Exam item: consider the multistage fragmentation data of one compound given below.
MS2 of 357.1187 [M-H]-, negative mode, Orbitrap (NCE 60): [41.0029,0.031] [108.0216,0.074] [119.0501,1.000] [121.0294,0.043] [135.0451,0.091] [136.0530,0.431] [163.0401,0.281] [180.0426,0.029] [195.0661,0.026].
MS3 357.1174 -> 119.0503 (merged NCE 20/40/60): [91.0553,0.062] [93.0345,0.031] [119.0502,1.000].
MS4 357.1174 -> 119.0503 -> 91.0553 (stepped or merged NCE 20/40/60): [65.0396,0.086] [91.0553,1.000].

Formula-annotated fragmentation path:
C16H21O9- -(C8H14O8)-> C8H7O- -(CO)-> C7H7-
Question: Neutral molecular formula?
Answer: C16H22O9
Question: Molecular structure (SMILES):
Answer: COc1c(CCC(=O)O)cccc1OC1OC(CO)C(O)C(O)C1O
